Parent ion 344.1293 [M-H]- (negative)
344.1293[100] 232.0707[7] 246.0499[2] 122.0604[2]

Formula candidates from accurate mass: C13H21FN5O3P (-0.1 ppm), C22H19NO3 (+0.2 ppm), C15H19N7OS (-1.7 ppm), C14H23N3O5S (+2.1 ppm), C9H24ClN7O3S (+4.6 ppm); 31 CHNOPSFCl formulas within 5 ppm. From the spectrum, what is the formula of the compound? C22H19NO3. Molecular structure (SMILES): Cc1cccc(C(=O)Nc2cccc(OC(=O)c3cccc(C)c3)c2)c1. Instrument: Orbitrap ID-X. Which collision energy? NCE 20.
